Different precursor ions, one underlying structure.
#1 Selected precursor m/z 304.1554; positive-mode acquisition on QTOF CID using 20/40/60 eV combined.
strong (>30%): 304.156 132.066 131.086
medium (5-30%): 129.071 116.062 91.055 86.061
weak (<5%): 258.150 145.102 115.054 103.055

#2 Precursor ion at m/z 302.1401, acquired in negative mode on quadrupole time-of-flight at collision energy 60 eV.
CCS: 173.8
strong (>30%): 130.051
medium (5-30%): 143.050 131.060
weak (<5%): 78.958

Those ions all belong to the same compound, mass 303.1481 from 304.1554 as [M+H]+, 303.1474 from 302.1401 as [M-H]-.
1. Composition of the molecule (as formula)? C17H21NO4
2. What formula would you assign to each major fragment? from the [M+H]+ precursor, 132.066 C5H10NO3+; 131.086 C10H11+; 116.062 C9H8+; 91.055 C7H7+; 86.061 C4H8NO+
3. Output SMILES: O=C(O)C1CN(C(=O)CC2CCCc3ccccc32)CCO1
